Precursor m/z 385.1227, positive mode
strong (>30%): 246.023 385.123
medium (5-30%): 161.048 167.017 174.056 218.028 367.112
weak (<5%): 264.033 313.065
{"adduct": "[M+H]+", "candidate_formulas": "C13H26ClN4O3PS (+0.6 ppm), C20H20N2O4S (+2.7 ppm), C10H24ClF2N4O5P (+3.5 ppm); 152 CHNOPSFCl formulas within 10 ppm", "formula": "C20H20N2O4S", "fragments": "367.112 C20H19N2O3S+; 246.023 C12H8NO3S+; 218.028 C11H8NO2S+", "smiles": "O=C(c1csc(-c2ccc3c(c2)OCCO3)n1)N1CC2CC3CC2C1C3O", "instrument": "Bruker timsTOF Pro 2", "collision_energy": "stepped 20/40/60 eV"}
